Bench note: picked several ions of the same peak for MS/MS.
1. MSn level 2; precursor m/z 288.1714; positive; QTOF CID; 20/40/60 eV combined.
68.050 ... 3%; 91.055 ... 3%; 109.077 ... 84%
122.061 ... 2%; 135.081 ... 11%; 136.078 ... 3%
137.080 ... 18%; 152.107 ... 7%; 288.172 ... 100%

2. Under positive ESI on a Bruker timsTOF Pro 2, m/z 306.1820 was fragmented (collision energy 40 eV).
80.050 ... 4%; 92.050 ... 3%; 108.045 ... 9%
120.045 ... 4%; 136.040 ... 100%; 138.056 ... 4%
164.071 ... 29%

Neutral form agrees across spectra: 305.1747 from 288.1714 as [M+H-H2O]+; 305.1747 from 306.1820 as [M+H]+.
1. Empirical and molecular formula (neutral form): C16H23N3O3
2. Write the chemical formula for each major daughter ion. from the [M+H]+ precursor, 164.071 C9H10NO2+, 136.040 C7H6NO2+, 120.045 C7H6NO+, 108.045 C6H6NO+, 80.050 C5H6N+
3. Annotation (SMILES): C(=O)(c1ccc(C)nc1OCC)N1CC2OCCN(C)C2C1
